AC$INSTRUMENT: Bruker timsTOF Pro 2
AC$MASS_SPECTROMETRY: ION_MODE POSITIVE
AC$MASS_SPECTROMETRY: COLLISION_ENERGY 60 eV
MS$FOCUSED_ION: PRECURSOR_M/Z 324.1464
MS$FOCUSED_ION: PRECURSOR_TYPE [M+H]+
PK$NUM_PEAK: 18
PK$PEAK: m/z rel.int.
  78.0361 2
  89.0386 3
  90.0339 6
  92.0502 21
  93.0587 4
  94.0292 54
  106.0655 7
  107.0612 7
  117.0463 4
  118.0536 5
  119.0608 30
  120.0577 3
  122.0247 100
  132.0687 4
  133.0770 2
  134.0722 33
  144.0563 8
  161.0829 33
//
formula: C17H17N5O2
smiles: CC(C)Oc1ccc(C(=O)Nc2cccc(-c3nnc[nH]3)c2)cn1
